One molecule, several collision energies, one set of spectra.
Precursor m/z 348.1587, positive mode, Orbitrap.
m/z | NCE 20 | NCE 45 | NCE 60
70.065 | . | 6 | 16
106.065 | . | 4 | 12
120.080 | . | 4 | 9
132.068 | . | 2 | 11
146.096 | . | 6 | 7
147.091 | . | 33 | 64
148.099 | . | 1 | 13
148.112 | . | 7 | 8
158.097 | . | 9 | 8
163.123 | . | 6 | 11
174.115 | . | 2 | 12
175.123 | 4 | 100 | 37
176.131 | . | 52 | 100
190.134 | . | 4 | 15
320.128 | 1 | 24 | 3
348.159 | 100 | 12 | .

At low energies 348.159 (C17H23ClN5O+) dominates the spectrum; 176.131 (C11H16N2+) does so at high energies.
1. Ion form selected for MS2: [M+H]+
2. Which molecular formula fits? C17H22ClN5O
3. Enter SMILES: CCOc1nc(NCc2cc(C)nc(N3CCCC3)c2)ncc1Cl
